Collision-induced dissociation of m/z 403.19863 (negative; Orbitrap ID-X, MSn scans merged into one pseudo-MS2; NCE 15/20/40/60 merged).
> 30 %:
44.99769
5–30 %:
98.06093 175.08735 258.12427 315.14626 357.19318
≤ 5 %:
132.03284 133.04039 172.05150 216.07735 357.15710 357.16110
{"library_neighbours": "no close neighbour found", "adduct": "[M+HCOO]-", "formula": "C19H26N4O3", "rdbe": "9", "smiles": "CC(CNC(=O)c1ccc2c(c1)NC(=O)CCN2C)N1CCCCC1=O"}
